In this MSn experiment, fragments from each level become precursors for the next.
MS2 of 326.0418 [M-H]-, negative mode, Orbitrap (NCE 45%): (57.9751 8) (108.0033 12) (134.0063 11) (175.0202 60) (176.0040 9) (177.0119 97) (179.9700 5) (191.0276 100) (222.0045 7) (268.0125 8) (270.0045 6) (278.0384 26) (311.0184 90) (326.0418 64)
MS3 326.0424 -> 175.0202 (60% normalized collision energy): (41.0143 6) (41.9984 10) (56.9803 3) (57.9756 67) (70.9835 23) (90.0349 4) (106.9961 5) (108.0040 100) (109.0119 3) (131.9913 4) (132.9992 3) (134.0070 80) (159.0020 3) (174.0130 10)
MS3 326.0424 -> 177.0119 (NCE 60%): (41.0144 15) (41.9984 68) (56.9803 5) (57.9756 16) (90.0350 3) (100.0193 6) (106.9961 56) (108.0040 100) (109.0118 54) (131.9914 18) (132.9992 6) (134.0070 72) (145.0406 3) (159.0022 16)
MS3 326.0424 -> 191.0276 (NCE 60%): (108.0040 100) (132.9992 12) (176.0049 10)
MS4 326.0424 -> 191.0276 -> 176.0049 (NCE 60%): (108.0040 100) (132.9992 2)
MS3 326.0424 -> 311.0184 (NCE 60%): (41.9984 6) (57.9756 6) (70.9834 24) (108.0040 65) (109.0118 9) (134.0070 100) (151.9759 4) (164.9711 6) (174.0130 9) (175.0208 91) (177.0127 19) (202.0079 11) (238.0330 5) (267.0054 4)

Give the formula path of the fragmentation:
C16H12N3OS2- -(CH3)-> C15H9N3OS2-
Question: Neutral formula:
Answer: C16H13N3OS2
Question: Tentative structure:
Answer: CSc1cccc(C(=O)Nc2nc(-c3ccccn3)cs2)c1
